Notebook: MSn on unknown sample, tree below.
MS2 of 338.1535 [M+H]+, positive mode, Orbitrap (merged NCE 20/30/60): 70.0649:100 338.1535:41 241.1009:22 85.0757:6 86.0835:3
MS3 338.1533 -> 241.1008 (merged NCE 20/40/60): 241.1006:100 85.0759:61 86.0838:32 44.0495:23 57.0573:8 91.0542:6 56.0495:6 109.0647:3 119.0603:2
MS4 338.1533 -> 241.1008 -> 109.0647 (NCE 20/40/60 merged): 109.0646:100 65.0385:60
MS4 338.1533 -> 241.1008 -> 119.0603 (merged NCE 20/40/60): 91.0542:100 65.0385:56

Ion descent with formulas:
C16H24N3O3S+ -(C5H7NO)-> C11H17N2O2S+ -(C4H8N2OS)-> C7H9O+
C16H24N3O3S+ -(C5H7NO)-> C11H17N2O2S+ -(C4H10O2S)-> C7H7N2+
{"formula": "C16H23N3O3S", "smiles": "Cc1ccc(S(=O)(=O)N2CCN(C(=O)C3CCCN3)CC2)cc1"}
